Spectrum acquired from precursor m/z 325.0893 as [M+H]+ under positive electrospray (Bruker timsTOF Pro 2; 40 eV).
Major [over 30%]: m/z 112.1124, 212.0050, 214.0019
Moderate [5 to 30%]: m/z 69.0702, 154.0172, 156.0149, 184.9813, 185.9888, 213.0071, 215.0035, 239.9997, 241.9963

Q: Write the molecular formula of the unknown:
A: C14H17ClN4OS
Q: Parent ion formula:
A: C14H18ClN4OS+
Q: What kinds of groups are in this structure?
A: amide, thioether, pyridine, imidazole, aryl chloride
Q: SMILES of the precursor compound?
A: n1cc(Cl)cc2[nH]c(SC(C)C(=O)NC3CCCC3)nc12
